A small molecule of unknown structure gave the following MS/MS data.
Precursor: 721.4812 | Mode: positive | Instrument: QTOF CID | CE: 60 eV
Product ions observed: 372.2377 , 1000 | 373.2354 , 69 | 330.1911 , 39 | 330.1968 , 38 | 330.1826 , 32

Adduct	[2M+Na]+
Formula	C18H31N5O2
Groups	amide, tertiary amine, pyrazole
Name	N,N-diethyl-2-{4-[1-(propan-2-yl)-1H-pyrazole-5-carbonyl]-1,4-diazepan-1-yl}acetamide
Smiles	CCN(CC)C(=O)CN1CCCN(C(=O)c2ccnn2C(C)C)CC1
